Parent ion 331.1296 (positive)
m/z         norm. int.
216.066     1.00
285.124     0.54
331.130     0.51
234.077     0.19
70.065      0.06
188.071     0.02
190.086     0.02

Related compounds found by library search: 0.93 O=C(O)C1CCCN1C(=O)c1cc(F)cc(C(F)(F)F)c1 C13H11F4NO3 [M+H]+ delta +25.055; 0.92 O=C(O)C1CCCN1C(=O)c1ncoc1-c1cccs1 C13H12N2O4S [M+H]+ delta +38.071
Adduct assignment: [M+H]+
Neutral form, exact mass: 330.1216
Formulas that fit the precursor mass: C17H18N2O5 (+2.3 ppm), C16H23ClO5 (-3.3 ppm), C12H19ClF4N4 (-3.4 ppm), C21H18N2S (+9.9 ppm); 63 CHNOPSFCl formulas within 10 ppm
Based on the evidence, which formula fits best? C17H18N2O5
List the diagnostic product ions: 70.065 = pyrrolinium (proline/pyrrolidine immonium)
Inferred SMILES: n1c(-c2ccc(OC)cc2)oc(C)c1C(=O)N1CCCC1C(=O)O
Instrument: Bruker timsTOF Pro 2
Collision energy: 20 eV
Collision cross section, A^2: 176.8
